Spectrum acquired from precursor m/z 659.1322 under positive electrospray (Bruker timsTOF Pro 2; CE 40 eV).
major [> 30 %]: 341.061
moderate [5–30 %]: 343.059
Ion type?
[2M+Na]+
Which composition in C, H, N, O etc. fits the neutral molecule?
C12H18N2O4S2
Parent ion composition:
C24H36N4NaO8S4+
